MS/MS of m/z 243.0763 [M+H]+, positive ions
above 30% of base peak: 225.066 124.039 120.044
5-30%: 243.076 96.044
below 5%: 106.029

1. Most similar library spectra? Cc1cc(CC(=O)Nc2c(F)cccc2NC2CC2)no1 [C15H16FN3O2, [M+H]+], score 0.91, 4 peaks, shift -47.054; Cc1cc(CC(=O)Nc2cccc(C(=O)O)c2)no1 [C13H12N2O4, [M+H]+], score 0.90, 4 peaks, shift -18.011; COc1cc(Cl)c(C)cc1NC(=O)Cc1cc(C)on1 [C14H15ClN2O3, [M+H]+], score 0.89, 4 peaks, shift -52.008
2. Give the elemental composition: C13H10N2O3
3. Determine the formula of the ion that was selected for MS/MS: C13H11N2O3+
4. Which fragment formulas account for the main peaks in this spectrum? 225.066 C13H9N2O2+, 120.044 C7H6NO+
5. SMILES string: O=C(O)c1ccc(NC(=O)c2ccccn2)cc1
6. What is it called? 4-(pyridine-2-amido)benzoic acid
7. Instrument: Orbitrap ID-X
8. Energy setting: NCE 20
